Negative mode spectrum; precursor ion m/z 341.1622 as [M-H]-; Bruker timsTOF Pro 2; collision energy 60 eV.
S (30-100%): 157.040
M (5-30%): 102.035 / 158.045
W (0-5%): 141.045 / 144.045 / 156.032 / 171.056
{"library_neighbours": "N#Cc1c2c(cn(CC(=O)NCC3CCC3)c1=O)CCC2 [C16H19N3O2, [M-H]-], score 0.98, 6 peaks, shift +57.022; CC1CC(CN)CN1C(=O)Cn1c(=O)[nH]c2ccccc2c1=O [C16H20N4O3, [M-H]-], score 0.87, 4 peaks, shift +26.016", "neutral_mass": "342.1692", "candidate_formulas": "C18H22N4O3 (+0.8 ppm), C13H28FN2O5P (-7.3 ppm), C13H28F2N4S2 (-8.4 ppm); 49 CHNOPSFCl formulas within 10 ppm", "formula": "C18H22N4O3", "fragments": "157.040 C9H5N2O-; 102.035 C7H4N-", "smiles": "N#Cc1c2c(cn(CC(=O)NCCCN3CCCC3=O)c1=O)CCC2"}
